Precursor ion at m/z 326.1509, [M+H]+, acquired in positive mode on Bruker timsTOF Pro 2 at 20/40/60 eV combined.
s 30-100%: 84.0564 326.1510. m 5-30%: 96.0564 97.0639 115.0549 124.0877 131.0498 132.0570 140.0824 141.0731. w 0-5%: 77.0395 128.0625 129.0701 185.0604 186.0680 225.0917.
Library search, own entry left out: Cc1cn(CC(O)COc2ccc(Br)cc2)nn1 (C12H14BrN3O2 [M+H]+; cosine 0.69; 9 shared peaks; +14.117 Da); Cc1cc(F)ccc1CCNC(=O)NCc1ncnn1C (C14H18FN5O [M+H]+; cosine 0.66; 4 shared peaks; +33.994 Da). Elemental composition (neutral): C18H19N3O3. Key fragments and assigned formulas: 140.0824 C6H10N3O+, 131.0498 C9H7O+, 97.0639 C6H9O+, 96.0564 C4H6N3+, 84.0564 C3H6N3+. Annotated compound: 1-(3-methyl-1H-1,2,4-triazol-1-yl)-3-(4-phenoxyphenoxy)propan-2-ol. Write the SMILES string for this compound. c1(OCC(O)Cn2cnc(C)n2)ccc(Oc2ccccc2)cc1.
